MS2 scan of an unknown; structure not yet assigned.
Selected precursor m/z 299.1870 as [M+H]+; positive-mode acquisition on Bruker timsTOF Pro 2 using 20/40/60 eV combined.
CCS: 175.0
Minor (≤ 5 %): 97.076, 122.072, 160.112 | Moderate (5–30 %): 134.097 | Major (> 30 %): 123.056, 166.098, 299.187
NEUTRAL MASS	298.1794
PRECURSOR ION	C17H23N4O+
FRAGMENTS	166.098 C8H12N3O+; 160.112 C11H14N+; 134.097 C9H12N+; 123.056 C6H7N2O+
FORMULA	C17H22N4O
RDBE	9
GROUPS	amide, tertiary amine, benzene ring, pyrazole
SMILES	Cc1cc(C(=O)NCCN2CCc3ccccc3C2)n(C)n1
